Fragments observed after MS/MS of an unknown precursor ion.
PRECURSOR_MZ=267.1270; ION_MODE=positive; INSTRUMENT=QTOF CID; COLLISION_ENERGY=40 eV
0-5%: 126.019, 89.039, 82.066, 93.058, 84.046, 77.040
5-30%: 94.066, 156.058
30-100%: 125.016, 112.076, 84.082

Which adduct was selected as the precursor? [M+H]+. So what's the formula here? C14H19ClN2O. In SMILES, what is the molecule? CN(Cc1ccccc1Cl)C(=O)C1CCNCC1. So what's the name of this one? N-[(2-chlorophenyl)methyl]-N-methylpiperidine-4-carboxamide.
